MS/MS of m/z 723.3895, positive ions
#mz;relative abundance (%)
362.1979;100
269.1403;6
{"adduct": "[2M+H]+", "neutral_mass": "361.1903", "formula": "C21H23N5O", "fragments": "362.1979 C21H24N5O+; 269.1403 C15H17N4O+", "smiles": "Cc1cccc(C(=O)Nc2cc(-c3nnc4n3CCCCC4)ccc2C)n1", "instrument": "Bruker timsTOF Pro 2", "collision_energy": "60 eV", "ccs": "271.8"}
